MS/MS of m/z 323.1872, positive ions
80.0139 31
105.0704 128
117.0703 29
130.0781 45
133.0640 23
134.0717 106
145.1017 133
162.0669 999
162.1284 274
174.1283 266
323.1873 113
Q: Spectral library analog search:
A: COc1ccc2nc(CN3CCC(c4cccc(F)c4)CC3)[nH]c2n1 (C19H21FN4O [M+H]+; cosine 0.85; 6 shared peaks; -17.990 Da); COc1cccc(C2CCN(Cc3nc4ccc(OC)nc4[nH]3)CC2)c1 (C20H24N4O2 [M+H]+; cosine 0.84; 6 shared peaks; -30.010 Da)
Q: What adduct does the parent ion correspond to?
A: [M+H]+
Q: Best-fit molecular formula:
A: C19H22N4O
Q: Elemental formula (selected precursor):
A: C19H23N4O+
Q: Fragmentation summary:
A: 174.1283 C12H16N+; 162.1284 C11H16N+; 162.0669 C8H8N3O+; 145.1017 C11H13+; 134.0717 C7H8N3+; 130.0781 C10H10+; 105.0704 C8H9+
Q: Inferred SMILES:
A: COc1ccc2nc(CN3CCC(c4cccc(C)c4)C3)[nH]c2n1
Q: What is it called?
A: 1-({5-methoxy-3H-imidazo[4,5-b]pyridin-2-yl}methyl)-3-(3-methylphenyl)pyrrolidine
Q: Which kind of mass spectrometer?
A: Bruker timsTOF Pro 2
Q: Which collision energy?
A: stepped 20/40/60 eV
Q: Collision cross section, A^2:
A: 180.7
